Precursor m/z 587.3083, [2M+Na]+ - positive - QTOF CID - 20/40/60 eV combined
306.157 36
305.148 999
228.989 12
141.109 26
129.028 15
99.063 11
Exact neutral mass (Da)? 282.1593
From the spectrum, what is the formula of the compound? C15H18N6
Substructure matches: nitrile; pyridine
Give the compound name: 6-{[3-(propan-2-yl)-5H,6H,7H,8H-[1,2,4]triazolo[4,3-a]pyridin-6-yl]amino}pyridine-3-carbonitrile
Proposed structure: CC(C)c1nnc2n1CC(Nc1ccc(C#N)cn1)CC2
